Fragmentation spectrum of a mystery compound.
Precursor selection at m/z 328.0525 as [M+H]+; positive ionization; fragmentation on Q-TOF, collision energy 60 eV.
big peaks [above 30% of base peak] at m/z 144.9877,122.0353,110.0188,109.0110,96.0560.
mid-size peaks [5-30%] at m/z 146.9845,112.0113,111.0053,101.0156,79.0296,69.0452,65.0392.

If [M+H]+ is correct, the neutral compound is 328.0525 - 1.0073 = 327.0452 Da.
The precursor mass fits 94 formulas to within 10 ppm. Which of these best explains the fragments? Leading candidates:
C8H11F2N5O5S +1.0 ppm, 100%
C8H9ClF3N7O2 -1.9 ppm, 100%
C11H13N5O3S2 -2.3 ppm, 100%
C13H14ClN3O3S +2.4 ppm, 100%
Candidates C13H14ClN3O3S and C11H13N5O3S2 explain the spectrum equally; C13H14ClN3O3S is correct (+2.4 ppm, RDBE 8).
Fragments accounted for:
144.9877 C6H6ClS+, loss of C7H9N3O3
122.0353 C5H4N3O+, loss of C8H11ClO2S
110.0188 C6H6S+, loss of C7H9ClN3O3
109.0110 C6H5S+, loss of C7H10ClN3O3
96.0560 C4H6N3+, loss of C9H9ClO3S
79.0296 C4H3N2+, loss of C9H12ClNO3S
69.0452 C3H5N2+, loss of C10H10ClNO3S
Solution: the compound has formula C13H14ClN3O3S and SMILES COC(=O)Cn1ccc(NC(=O)C(C)c2ccc(Cl)s2)n1.
